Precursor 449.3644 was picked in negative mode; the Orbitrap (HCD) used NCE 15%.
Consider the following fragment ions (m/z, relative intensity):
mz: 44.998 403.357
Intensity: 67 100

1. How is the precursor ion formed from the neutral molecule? [M+HCOO]-
2. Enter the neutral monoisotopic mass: 404.3654
3. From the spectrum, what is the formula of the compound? C27H48O2
4. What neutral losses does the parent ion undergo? CH2O2 (formic acid from the adduct) to 403.357
5. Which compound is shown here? 5-henicosylbenzene-1,3-diol
6. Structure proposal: CCCCCCCCCCCCCCCCCCCCCc1cc(O)cc(O)c1
7. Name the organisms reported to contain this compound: Secale cereale, Triticum aestivum, among others
